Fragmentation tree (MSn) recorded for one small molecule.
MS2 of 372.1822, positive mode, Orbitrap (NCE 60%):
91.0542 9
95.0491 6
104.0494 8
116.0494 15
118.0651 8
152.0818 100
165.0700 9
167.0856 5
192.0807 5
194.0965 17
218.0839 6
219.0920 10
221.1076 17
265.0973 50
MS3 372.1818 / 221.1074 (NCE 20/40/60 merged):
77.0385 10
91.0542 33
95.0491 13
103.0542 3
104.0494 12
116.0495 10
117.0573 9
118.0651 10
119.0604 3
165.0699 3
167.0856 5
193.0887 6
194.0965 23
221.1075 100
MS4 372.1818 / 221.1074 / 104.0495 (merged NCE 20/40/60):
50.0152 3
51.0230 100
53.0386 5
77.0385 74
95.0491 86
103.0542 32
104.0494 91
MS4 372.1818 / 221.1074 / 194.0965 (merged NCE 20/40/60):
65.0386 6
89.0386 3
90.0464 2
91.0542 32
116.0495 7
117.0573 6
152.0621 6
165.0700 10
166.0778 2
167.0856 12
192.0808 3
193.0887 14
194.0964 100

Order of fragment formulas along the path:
C22H22N5O+, minus C7H9N3O gives C15H13N2+, minus CHN gives C14H12N+
Question: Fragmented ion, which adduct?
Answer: [M+H]+
Question: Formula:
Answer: C22H21N5O
Question: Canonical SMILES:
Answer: CCc1ncn(C)c1NC(=O)c1cc(-c2ccccc2)n(-c2ccccc2)n1
